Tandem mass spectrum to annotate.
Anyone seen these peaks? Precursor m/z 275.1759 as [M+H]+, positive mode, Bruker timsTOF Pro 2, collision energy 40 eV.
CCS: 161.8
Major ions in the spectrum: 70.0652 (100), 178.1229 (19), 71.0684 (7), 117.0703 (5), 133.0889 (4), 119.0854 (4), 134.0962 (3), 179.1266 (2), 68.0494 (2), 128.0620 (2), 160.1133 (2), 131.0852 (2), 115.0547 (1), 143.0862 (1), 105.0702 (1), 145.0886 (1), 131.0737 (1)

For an [M+H]+ ion, the uncharged species has mass 275.1759 - 1.0073 = 274.1686 Da.
At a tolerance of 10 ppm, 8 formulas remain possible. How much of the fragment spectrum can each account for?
C9H22N8S -0.7 ppm, 84%
C16H22N2O2 +1.8 ppm, 94%
C13H23FN2O3 -2.4 ppm, 66%
C11H23ClN6 +4.9 ppm, 76%
C9H19FN8O +7.4 ppm, 90%
We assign C16H22N2O2, which fits the MS/MS peaks best (+1.8 ppm; RDBE = 7).
Fragment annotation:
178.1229 C11H16NO+, loss of C5H7NO
134.0962 C9H12N+, loss of C7H11NO2
133.0889 C9H11N+, loss of C7H12NO2
119.0854 C9H11+, loss of C7H12N2O2
117.0703 C9H9+, loss of C7H14N2O2
70.0652 C4H8N+, loss of C12H15NO2; pyrrolinium (proline/pyrrolidine immonium)
Verdict: 2-(2-methylphenyl)-4-(pyrrolidine-2-carbonyl)morpholine, formula C16H22N2O2, SMILES Cc1ccccc1C1CN(C(=O)C2CCCN2)CCO1.
